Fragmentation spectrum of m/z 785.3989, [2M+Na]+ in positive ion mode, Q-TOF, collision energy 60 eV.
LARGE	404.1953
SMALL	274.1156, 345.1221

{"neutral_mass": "381.2052", "formula": "C22H27N3O3", "fragments": "404.1953 C22H27N3NaO3+; 345.1221 C19H18N2NaO3+; 274.1156 C12H17N3NaO3+", "smiles": "c1c(NC(=O)NCCC)cccc1OCC(=O)NC1CCCc2ccccc21"}
